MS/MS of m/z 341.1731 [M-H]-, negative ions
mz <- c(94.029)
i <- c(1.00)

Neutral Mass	342.1804
Candidate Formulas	C17H22N6O2 (-0.1 ppm), C13H27FN2O7 (+0.4 ppm), C22H24F2O (+2.5 ppm), C14H23FN6O3 (-3.5 ppm), C15H27N4O3P (-5.0 ppm); 22 CHNOPSFCl formulas within 5 ppm
Formula	C17H22N6O2
Groups	urea, pyridine, pyrrolidine
Smiles	Cc1nc2n(n1)CC(NC(=O)N1CCC(Oc3ccncc3)C1)CC2
Instrument	Orbitrap ID-X
Collision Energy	NCE 60%
